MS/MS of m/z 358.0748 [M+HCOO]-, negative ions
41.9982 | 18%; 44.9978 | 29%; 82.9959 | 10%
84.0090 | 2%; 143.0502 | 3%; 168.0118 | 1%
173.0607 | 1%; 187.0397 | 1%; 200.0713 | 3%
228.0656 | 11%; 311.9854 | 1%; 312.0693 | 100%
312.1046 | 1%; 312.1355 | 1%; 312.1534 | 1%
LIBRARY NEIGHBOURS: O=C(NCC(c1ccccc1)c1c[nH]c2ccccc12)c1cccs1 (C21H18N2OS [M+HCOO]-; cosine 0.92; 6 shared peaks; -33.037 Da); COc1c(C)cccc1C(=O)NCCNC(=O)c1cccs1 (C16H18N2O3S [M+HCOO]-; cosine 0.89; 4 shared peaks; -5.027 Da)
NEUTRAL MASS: 313.0773
FORMULA: C17H15NO3S
DIAGNOSTIC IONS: 41.9982 = cyanate
SMILES: O=C(NCC(O)c1ccc(-c2ccco2)cc1)c1cccs1
NAME: N-{2-[4-(furan-2-yl)phenyl]-2-hydroxyethyl}thiophene-2-carboxamide
INSTRUMENT: Orbitrap ID-X
COLLISION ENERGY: NCE 15/20/60 merged
